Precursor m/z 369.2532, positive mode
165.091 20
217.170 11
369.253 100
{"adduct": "[M+H]+", "candidate_formulas": "C23H32N2O2 (-1.2 ppm), C15H34ClFN6O (-2.0 ppm), C16H32N8S (-3.1 ppm), C20H33FN2O3 (-4.3 ppm); 15 CHNOPSFCl formulas within 5 ppm", "formula": "C23H32N2O2", "name": "Cutamesine", "smiles": "COc1ccc(CCN2CCN(CCCc3ccccc3)CC2)cc1OC", "instrument": "Orbitrap ID-X", "collision_energy": "NCE 20%"}
